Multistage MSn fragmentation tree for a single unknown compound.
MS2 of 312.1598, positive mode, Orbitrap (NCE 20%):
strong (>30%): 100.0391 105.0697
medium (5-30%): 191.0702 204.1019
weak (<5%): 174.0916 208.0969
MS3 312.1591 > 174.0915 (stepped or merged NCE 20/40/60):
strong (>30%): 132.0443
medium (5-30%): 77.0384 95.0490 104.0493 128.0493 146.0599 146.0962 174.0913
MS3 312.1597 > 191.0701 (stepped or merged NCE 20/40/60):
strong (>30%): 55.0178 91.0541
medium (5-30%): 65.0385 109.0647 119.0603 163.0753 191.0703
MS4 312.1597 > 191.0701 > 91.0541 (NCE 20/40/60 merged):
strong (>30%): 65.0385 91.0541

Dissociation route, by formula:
C19H22NO3+ -(C8H10O2)-> C11H12NO+
C19H22NO3+ -(C8H11N)-> C11H11O3+ -(C4H4O3)-> C7H7+
Adduct: [M+H]+
Formula: C19H21NO3
Smiles: Cc1ccc(OC(=O)CCC(=O)NC(C)c2ccccc2)cc1
